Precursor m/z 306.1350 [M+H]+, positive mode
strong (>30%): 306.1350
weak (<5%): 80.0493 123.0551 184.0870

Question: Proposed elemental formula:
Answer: C17H15N5O
Question: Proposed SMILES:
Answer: Cc1cn(-c2ccccc2)nc1C=NNC(=O)c1ccncc1
Question: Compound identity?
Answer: N'-[(4-methyl-1-phenyl-1H-pyrazol-3-yl)methylene]isonicotinohydrazide
Question: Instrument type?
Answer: Orbitrap ID-X
Question: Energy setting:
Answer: NCE 15%
